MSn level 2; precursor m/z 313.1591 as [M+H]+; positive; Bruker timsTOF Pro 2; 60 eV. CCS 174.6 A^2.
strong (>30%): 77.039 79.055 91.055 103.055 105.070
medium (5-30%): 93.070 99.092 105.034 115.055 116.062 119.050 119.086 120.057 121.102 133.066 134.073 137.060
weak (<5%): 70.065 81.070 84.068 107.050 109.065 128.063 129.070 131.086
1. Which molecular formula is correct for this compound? C15H24N2O3S
2. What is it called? 1-(4-ethoxy-2,3-dimethylbenzenesulfonyl)-4-methylpiperazine
3. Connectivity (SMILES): CCOc1ccc(S(=O)(=O)N2CCN(C)CC2)c(C)c1C
